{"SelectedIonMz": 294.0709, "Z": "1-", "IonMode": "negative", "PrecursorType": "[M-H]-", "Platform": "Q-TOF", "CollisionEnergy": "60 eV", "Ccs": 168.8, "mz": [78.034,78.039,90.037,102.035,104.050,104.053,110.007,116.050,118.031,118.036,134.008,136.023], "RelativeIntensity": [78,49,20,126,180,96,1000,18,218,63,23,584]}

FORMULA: C16H13N3OS
SMILES: N#Cc1ccc(N2CCC(Sc3ccncc3)C2=O)cc1
